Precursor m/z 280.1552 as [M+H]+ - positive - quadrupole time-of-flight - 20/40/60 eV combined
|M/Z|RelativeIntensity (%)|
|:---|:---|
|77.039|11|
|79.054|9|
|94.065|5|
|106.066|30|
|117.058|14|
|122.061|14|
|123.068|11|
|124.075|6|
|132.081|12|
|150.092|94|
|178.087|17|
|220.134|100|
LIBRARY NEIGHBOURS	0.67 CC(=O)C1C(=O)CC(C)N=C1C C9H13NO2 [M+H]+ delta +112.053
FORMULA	C15H21NO4
FRAGMENTS	220.134 C13H18NO2+, 150.092 C9H12NO+, 106.066 C7H8N+
DIAGNOSTIC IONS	77.039 = phenyl
GROUPS	ester, amide, methoxy, benzene ring
SMILES	CCCC(=O)Nc1ccc(C)c(OC(C)C(=O)OC)c1
